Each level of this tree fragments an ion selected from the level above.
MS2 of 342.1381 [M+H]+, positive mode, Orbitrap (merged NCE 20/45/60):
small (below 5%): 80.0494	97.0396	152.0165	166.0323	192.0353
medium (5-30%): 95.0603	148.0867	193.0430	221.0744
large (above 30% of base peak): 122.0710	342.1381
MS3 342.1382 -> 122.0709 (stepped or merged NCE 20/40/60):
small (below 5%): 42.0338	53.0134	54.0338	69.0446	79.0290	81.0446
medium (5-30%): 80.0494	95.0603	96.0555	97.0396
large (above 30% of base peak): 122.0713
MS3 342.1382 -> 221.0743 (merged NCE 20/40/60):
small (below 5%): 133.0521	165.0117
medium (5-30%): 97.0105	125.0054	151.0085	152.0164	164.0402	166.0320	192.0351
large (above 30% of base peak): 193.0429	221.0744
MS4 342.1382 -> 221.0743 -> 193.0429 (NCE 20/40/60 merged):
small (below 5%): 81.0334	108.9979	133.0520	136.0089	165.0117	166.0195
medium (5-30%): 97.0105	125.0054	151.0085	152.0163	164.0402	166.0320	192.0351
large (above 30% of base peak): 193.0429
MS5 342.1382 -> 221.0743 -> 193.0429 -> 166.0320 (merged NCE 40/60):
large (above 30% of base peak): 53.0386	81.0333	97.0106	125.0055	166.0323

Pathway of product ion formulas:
C17H20N5OS+ -(C11H12N2OS)-> C6H8N3+
C17H20N5OS+ -(C6H7N3)-> C11H13N2OS+ -(C2H4)-> C9H9N2OS+ -(CHN)-> C8H8NOS+
Q: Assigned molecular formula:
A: C17H19N5OS
Q: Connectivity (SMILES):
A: CCOc1ccc2nc(N3CCN(c4ncccn4)CC3)sc2c1
